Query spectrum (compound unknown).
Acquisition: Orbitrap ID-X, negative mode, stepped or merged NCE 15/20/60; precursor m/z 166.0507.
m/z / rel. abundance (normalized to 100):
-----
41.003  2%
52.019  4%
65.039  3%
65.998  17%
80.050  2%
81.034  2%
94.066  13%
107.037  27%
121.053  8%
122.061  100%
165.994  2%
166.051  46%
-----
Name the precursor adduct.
[M-H]-
Mass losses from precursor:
CO2 (carbon dioxide) to 122.061
Which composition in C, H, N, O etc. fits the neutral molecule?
C8H9NO3
Tentative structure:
Cc1noc(C2CC2)c1C(=O)O
